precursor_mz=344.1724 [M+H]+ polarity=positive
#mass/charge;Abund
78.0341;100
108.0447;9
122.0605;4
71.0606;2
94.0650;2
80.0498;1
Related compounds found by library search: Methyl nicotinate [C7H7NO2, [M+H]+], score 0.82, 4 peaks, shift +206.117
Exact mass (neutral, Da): 343.1644
What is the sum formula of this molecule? C17H21N5O3
Major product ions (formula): 108.0447 C6H6NO+; 78.0341 C5H4N+
Predicted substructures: amide; methoxy; pyridine; pyrrolidine; pyrimidine
Top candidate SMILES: COc1cccnc1C(=O)N1CCC(c2cc(O)nc(N(C)C)n2)C1
Instrument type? Bruker timsTOF Pro 2
Which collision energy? 60 eV
CCS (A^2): 177.7
